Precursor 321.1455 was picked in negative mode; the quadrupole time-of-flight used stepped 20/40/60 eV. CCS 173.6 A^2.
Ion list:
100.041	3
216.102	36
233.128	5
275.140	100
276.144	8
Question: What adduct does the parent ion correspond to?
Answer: [M+HCOO]-
Question: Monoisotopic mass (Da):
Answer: 276.1474
Question: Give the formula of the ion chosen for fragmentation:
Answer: C16H21N2O5-
Question: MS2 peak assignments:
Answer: 275.140 C15H19N2O3-, 233.128 C13H17N2O2-, 216.102 C13H14NO2-
Question: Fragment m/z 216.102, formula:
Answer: C13H14NO2-
Question: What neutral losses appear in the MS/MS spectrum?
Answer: CH2O2 (formic acid from the adduct) to 275.140
Question: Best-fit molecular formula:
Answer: C15H20N2O3
Question: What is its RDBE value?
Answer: 7
Question: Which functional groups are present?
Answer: amide; alcohol; benzene ring
Question: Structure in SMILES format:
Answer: CC(=O)N1CCc2ccccc2C1CC(=O)NCCO
